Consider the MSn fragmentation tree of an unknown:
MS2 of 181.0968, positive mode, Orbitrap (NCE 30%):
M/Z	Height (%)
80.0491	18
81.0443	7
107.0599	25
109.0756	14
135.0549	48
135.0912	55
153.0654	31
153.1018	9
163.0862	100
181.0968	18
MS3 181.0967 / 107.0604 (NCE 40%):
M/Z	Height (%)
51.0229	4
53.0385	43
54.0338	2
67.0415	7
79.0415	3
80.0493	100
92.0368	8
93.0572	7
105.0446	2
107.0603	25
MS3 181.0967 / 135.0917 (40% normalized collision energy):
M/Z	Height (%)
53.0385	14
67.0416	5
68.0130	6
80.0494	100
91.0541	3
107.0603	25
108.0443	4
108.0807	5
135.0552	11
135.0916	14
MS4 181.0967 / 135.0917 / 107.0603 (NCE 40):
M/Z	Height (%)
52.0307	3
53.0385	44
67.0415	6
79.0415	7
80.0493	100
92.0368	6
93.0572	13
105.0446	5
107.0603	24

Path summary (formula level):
C9H13N2O2+, minus C3H6O2 gives C6H7N2+
C9H13N2O2+, minus CH2O2 gives C8H11N2+, minus C2H4 gives C6H7N2+
Which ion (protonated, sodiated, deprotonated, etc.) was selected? [M+H]+
Deduce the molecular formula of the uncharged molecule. C9H12N2O2
SMILES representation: CCn1cc(C(=O)O)c(C2CC2)n1
